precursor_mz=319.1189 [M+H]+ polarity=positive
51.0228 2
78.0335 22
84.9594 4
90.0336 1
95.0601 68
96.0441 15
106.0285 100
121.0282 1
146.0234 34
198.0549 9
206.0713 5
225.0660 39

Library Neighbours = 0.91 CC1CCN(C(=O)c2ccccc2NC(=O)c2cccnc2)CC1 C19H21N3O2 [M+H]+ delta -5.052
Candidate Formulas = C18H14N4O2 (-0.2 ppm), C15H15FN4O3 (-3.8 ppm), C11H11FN10O (+4.7 ppm); 32 CHNOPSFCl formulas within 5 ppm
Formula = C18H14N4O2
Precursor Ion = C18H15N4O2+
Name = N-{2-[(2-pyridinylamino)carbonyl]phenyl}nicotinamide
Smiles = c1cncc(C(=O)Nc2ccccc2C(=O)Nc2ccccn2)c1
Instrument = Orbitrap ID-X
Collision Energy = NCE 60
